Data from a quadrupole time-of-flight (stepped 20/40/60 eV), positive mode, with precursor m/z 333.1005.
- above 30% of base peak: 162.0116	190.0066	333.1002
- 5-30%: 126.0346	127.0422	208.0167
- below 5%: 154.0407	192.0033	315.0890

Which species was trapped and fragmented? [M+H]+
Which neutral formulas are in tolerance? C17H17ClN2O3 (+1.4 ppm), C23H12N2O (-5.2 ppm), C12H17ClF4N2O2 (+5.3 ppm); 81 CHNOPSFCl formulas within 10 ppm
What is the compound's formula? C17H17ClN2O3
Exercise: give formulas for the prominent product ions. 190.0066 C10H5ClNO+, 162.0116 C9H5ClN+, 127.0422 C9H5N+, 126.0346 C9H4N+
Contained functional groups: carboxylic acid, amide, benzene ring, pyridine, piperidine, aryl chloride
Structure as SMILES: CC1CC(C(=O)O)CN(C(=O)c2ccc(Cl)c3cccnc23)C1
